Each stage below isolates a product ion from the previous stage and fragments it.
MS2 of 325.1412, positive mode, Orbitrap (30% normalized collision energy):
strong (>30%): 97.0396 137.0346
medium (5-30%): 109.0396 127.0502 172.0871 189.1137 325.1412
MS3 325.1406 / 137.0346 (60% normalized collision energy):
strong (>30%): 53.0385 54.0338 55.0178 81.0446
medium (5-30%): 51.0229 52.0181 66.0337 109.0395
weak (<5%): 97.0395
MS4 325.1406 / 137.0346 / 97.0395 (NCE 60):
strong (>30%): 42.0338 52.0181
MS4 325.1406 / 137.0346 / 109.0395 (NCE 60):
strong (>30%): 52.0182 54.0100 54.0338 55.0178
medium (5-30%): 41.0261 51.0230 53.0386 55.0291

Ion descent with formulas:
C16H17N6O2+, minus C10H12N4 gives C6H5N2O2+, minus C2O gives C4H5N2O+
C16H17N6O2+, minus C10H12N4 gives C6H5N2O2+, minus CO gives C5H5N2O+
Adduct: [M+H]+
Formula: C16H16N6O2
Smiles: c1cnn(C)c1-c1cncc(CNC(=O)Cn2ncccc2=O)c1
